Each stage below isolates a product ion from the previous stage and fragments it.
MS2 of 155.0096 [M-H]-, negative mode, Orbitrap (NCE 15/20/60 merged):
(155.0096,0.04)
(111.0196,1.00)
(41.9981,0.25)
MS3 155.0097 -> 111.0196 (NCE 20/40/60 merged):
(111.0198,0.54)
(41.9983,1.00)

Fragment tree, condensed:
C5H3N2O4- -(CO2)-> C4H3N2O2-
Q: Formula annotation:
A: C5H4N2O4
Q: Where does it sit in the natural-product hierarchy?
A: Alkaloids; Pseudoalkaloids
Q: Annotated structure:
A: OC(=O)c1cc(=O)[nH]c(=O)[nH]1
Q: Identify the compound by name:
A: Orotate
